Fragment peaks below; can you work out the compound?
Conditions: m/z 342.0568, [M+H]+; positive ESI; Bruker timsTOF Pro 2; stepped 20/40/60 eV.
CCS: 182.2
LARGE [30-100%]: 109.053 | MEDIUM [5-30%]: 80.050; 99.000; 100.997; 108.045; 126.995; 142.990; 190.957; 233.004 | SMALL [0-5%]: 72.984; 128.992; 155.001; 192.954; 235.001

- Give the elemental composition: C15H16ClNO4S
- Functional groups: phenol; aniline nitrogen; sulfonamide; benzene ring; aryl chloride
- Canonical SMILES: CCCOc1cc(S(=O)(=O)Nc2ccccc2O)ccc1Cl
